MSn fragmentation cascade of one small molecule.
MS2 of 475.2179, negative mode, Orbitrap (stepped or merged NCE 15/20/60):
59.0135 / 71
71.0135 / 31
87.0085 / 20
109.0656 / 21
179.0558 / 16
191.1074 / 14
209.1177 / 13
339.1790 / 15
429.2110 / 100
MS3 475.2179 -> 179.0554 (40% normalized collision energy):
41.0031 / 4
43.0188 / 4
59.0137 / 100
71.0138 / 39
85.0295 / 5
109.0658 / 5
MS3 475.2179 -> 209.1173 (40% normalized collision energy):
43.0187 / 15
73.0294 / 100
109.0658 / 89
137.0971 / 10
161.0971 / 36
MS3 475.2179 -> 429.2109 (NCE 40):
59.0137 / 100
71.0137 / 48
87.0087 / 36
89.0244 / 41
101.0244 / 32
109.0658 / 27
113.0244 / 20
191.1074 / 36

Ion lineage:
C22H35O11- -(C16H24O5)-> C6H11O6-
C22H35O11- -(C10H18O8)-> C12H17O3-
C22H35O11- -(CH2O2)-> C21H33O9-
{"adduct": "[M+HCOO]-", "formula": "C21H34O9", "class": "Lipids and lipid-like molecules > Prenol lipids > Terpene glycosides", "smiles": "C12=C(C)C(=O)CC1C(C)CC(OC1OC(CO)C(O)C(O)C1O)C(O)(C(C)(C)O)C2"}
